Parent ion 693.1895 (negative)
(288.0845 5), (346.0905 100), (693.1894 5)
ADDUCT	[2M-H]-
FORMULA	C15H16F3NO5
INSTRUMENT	Bruker timsTOF Pro 2
COLLISION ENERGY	20 eV
CCS	240.5
